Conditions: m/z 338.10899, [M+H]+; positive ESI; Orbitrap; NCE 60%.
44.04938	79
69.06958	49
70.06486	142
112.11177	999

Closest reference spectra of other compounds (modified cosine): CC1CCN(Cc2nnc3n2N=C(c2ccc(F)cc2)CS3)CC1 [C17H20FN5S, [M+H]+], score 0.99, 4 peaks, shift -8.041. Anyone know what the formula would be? C16H20ClN3OS. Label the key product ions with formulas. 112.11177 C7H14N+; 70.06486 C4H8N+; 69.06958 C5H9+; 44.04938 C2H6N+. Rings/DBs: 8. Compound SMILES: CC1CCN(Cc2nnc(SCc3ccc(Cl)cc3)o2)CC1.
